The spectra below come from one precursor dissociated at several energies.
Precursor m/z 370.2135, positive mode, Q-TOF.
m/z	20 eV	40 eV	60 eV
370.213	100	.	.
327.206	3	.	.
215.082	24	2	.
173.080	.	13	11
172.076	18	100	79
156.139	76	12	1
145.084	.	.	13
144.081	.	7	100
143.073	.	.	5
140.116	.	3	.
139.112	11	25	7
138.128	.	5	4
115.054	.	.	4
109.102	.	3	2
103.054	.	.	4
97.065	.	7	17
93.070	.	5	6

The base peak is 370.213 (C21H28N3O3+) when the collision energy is low and 144.081 (C10H10N+) when it is high.
- Name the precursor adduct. [M+H]+
- Which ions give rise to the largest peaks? 215.082 C12H11N2O2+, 172.076 C11H10NO+, 156.139 C9H18NO+, 144.081 C10H10N+, 139.112 C9H15O+, 97.065 C6H9O+
- Best-fit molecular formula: C21H27N3O3
- What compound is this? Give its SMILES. Cn1c(=O)c(CNC(=O)N2CC(C)(C)C2C2CCCO2)cc2ccccc21
